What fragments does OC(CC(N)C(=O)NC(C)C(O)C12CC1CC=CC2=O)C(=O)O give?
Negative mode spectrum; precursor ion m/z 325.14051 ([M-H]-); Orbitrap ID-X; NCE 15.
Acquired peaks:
119.05036 [10] (C8H7O-)
143.04625 [23] (C5H7N2O3-)
144.03024 [13] (C5H6NO4-)
161.05685 [48] (C5H9N2O4-)
199.07194 [11] (C8H11N2O4-)
201.08777 [8] (C8H13N2O4-)
217.08237 [67] (C8H13N2O5-)
307.12826 [100] (C15H19N2O5-)
